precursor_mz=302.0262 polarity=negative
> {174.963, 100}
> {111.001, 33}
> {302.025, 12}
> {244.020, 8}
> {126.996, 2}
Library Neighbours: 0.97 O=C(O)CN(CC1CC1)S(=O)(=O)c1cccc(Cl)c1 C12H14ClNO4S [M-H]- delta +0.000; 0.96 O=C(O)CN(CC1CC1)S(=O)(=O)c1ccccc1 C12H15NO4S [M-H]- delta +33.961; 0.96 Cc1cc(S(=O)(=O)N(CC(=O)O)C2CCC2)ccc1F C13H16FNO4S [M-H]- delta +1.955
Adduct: [M-H]-
Neutral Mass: 303.0332
Formula: C12H14ClNO4S
Fragments: 244.020 C10H11ClNO2S-; 174.963 C6H4ClO2S-; 111.001 C6H4Cl-
Groups: carboxylic acid, sulfonamide, benzene ring, aryl chloride
Smiles: O=C(O)CN(CC1CC1)S(=O)(=O)c1ccc(Cl)cc1
Instrument: Bruker timsTOF Pro 2
Collision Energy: 20/40/60 eV combined
Ccs: 165.9
